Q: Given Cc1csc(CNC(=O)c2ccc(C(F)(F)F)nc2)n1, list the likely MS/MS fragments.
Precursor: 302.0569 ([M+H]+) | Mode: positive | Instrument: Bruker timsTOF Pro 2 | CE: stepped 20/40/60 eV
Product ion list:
strong (>30%): 112.0224 302.0573
medium (5-30%): 146.0220 72.0033 174.0168 70.9953
weak (<5%): 114.0181 85.0109 126.0158 96.0254 68.0503
Collision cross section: 167.2
